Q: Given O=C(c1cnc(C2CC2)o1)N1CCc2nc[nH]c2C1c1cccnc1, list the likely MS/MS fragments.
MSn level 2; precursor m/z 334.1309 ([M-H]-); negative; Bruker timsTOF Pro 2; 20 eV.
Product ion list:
93.046 2 C5H5N2-
151.051 97 C7H7N2O2-
170.072 100 C10H8N3-
225.079 8 C12H9N4O-
334.132 49 C18H16N5O2-
